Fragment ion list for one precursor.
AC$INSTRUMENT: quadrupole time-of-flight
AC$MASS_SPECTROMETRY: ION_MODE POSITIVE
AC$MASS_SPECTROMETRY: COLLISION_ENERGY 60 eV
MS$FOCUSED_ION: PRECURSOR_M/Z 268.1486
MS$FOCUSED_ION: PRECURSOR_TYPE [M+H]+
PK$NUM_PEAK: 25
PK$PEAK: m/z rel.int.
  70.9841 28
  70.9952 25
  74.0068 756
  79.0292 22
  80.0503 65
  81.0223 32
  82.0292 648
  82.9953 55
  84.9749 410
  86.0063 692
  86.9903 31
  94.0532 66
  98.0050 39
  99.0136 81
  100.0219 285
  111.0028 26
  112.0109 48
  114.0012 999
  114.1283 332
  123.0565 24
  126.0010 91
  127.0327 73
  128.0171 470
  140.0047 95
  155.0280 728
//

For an [M+H]+ ion, the uncharged species has mass 268.1486 - 1.0073 = 267.1413 Da.
Tolerance 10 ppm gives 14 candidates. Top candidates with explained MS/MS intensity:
C10H22FN3O2S -1.3 ppm, 38%
C13H21N3OS +3.0 ppm, 97%
C10H19F2N3O3 +7.0 ppm, 40%
The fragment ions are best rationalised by C13H21N3OS (delta +3.0 ppm, RDBE 5).
Identify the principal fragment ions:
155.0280 C6H7N2OS+, loss of C7H15N
140.0047 C5H4N2OS+, loss of C8H18N
128.0171 C5H6NOS+, loss of C8H16N2
127.0327 C5H7N2S+, loss of C8H15NO
126.0010 C5H4NOS+, loss of C8H18N2
114.1283 C7H16N+, loss of C6H6N2OS
100.0219 C4H6NS+, loss of C9H16N2O
99.0136 C4H5NS+, loss of C9H17N2O
82.0292 C4H4NO+, loss of C9H18N2S
Give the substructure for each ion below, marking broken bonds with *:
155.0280 *C(=O)c1c(C)nsc1NC
128.0171 *C(=O)c1c(C)nsc1*
127.0327 *c1c(C)nsc1NC
126.0010 *C(=O)c1c(C)nsc1*
ID: CNc1snc(C)c1C(=O)N1CCCC(C)CC1  FORMULA: C13H21N3OS
